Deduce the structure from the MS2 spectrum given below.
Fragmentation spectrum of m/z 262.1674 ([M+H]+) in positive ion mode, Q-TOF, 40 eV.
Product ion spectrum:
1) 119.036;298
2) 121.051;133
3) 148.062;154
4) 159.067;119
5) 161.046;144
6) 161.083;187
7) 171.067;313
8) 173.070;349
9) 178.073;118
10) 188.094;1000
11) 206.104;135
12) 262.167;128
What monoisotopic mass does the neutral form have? 261.1590. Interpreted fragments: 188.094 C9H10N5+, 171.067 C9H7N4+, 119.036 C5H3N4+. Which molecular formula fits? C13H19N5O. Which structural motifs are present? aniline nitrogen; pyrrolidine; imidazole; pyrimidine. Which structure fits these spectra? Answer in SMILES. CC(C)COC1CCN(c2ncnc3nc[nH]c23)C1.
